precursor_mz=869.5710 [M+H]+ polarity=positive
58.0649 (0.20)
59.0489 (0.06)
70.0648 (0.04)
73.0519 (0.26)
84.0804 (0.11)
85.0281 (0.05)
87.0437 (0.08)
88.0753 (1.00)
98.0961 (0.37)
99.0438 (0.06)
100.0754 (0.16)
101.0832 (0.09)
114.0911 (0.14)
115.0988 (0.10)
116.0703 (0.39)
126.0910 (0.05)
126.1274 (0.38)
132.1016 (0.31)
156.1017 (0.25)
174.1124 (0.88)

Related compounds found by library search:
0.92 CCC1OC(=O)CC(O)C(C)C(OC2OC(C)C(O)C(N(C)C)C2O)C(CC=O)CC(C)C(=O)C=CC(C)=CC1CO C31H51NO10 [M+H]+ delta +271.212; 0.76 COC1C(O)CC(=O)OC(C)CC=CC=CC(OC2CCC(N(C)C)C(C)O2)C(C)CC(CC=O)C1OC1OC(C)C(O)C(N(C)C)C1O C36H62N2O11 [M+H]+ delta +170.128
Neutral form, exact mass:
868.5660
What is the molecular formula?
C46H80N2O13
Product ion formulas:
174.1124 C8H16NO3+; 116.0703 C5H10NO2+; 88.0753 C4H10NO+
Diagnostic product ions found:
84.0804 = tetrahydropyridinium (piperidine type)
Compound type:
Organic oxygen compounds > Organooxygen compounds > Carbohydrates and carbohydrate conjugates
State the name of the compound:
Tilmicosin
Tentative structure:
CCC1OC(=O)CC(O)C(C)C(OC2OC(C)C(O)C(N(C)C)C2O)C(CCN2CC(C)CC(C)C2)CC(C)C(=O)C=CC(C)=CC1COC1OC(C)C(O)C(OC)C1OC
Which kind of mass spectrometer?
Orbitrap ID-X
Which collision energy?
stepped or merged NCE 20/45/60
